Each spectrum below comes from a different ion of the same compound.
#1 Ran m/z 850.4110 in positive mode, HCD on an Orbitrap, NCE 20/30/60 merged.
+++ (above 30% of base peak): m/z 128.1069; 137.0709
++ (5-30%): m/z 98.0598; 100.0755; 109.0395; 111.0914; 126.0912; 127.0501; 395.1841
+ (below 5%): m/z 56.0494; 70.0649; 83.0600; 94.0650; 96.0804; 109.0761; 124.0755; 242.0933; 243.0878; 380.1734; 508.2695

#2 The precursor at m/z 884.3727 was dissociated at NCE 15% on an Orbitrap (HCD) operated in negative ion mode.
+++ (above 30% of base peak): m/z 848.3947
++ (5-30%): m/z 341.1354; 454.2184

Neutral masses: 849.4037 from 850.4110 as [M+H]+, 849.4033 from 884.3727 as [M+Cl]-.
Formula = C42H51N13O7
Fragments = from the [M+H]+ precursor, 137.0709 C7H9N2O+; 128.1069 C7H14NO+; 126.0912 C7H12NO+; 100.0755 C5H10NO+; 98.0598 C5H8NO+
Name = diABZI STING agonist-1
Smiles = CCn1nc(C)cc1C(=O)Nc1nc2cc(C(N)=O)cc(OC)c2n1CC=CCn1c(NC(=O)c2cc(C)nn2CC)nc2cc(C(N)=O)cc(OCCCN3CCOCC3)c21
